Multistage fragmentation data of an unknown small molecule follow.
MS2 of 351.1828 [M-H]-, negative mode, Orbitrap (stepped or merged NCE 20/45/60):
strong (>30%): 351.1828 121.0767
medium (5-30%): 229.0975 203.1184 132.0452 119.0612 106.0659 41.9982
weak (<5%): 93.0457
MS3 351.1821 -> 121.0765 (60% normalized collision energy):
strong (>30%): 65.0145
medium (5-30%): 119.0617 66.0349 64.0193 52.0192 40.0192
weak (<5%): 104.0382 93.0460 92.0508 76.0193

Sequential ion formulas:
C20H23N4O2- -(C13H14N2O2)-> C7H9N2-
formula	C20H24N4O2
smiles	Cc1ccc(C(=O)NCC2CC2)cc1NC(=O)c1cnn2c1CCCC2
